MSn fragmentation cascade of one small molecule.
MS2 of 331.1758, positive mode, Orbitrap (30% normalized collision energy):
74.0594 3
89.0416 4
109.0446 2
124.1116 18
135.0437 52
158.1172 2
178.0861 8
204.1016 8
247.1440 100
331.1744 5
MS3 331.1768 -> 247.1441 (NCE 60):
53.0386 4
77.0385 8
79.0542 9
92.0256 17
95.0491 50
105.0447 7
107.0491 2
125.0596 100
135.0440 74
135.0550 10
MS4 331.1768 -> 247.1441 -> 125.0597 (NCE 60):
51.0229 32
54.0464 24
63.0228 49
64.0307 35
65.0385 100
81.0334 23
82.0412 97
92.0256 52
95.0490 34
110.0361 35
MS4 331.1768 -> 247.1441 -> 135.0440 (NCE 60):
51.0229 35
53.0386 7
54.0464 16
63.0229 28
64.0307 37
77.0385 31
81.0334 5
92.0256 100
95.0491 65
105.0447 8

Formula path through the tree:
C17H23N4O3+ -(C3H4N2O)-> C14H19N2O2+ -(C6H12N2)-> C8H7O2+
What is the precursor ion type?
[M+H]+
What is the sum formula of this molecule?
C17H22N4O3
Structure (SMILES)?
COc1cccc(C(=O)N2CCN(C(C)c3nc(C)no3)CC2)c1
Compound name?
1-(3-methoxybenzoyl)-4-[1-(3-methyl-1,2,4-oxadiazol-5-yl)ethyl]piperazine
